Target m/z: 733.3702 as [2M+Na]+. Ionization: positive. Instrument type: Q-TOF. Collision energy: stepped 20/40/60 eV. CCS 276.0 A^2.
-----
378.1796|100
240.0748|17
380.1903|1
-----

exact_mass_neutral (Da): 355.1896
Q: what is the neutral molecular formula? C20H25N3O3
Composition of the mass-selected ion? C40H50N6NaO6+
Top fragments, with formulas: 378.1796 C20H25N3NaO3+, 240.0748 C11H11N3NaO2+
Identified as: N-(4-{1-cyclopropyl-7-oxa-2-azaspiro[3.5]nonane-2-carbonyl}pyridin-2-yl)cyclopropanecarboxamide
Annotated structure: O=C(Nc1cc(C(=O)N2CC3(CCOCC3)C2C2CC2)ccn1)C1CC1
